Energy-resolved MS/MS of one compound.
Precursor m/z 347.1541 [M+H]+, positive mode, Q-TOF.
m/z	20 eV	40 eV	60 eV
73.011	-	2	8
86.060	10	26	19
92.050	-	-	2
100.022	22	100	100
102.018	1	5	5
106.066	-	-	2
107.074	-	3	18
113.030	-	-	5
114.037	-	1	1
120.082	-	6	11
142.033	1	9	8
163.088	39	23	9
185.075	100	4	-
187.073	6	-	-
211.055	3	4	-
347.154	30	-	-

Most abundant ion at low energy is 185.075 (C8H13N2OS+); at high energy it is 100.022 (C4H6NS+).
1. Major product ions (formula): 185.075 C8H13N2OS+, 163.088 C9H11N2O+, 120.082 C8H10N+, 107.074 C7H9N+, 100.022 C4H6NS+, 86.060 C4H8NO+
2. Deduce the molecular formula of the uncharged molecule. C17H22N4O2S
3. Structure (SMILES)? Cc1ccc(CCNC(=O)N2CCOCC2c2nc(C)cs2)cn1
